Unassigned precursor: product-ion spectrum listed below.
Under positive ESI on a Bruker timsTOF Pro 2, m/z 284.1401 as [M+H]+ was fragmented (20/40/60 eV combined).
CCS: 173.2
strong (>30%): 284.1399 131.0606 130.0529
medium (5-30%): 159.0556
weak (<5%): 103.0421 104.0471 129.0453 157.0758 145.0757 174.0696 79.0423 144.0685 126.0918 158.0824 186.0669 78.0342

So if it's [M+H]+, the molecule itself is 284.1401 - 1.0073 = 283.1328 Da.
20 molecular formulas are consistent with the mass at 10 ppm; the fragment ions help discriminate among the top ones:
C9H17N9S +0.2 ppm, 89%
C7H19FN7O2P +2.2 ppm, 94%
C16H17N3O2 +2.6 ppm, 92%
C11H18ClN7 +5.7 ppm, 85%
C9H14FN9O +8.1 ppm, 92%
Candidate C16H17N3O2 preferred (+2.6 ppm, RDBE 10); candidates such as C7H19FN7O2P achieve the same coverage only with more heteroatom kinds.
Peak-by-peak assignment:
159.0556 C9H7N2O+, loss of C7H11NO
131.0606 C8H7N2+, loss of C8H11NO2
130.0529 C8H6N2+, loss of C8H12NO2
129.0453 C8H5N2+, loss of C8H13NO2
103.0421 C7H5N+, loss of C9H13N2O2
Possible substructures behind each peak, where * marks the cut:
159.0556 *C(=O)c1cnc2cnccc2c1
131.0606 *c1cnc2cnccc2c1
130.0529 *c1cnc2cnccc2c1
129.0453 *c1cnc2cnccc2c1
Match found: C16H17N3O2 / O=C(c1cnc2cnccc2c1)N1CCOCC2(CC2)C1
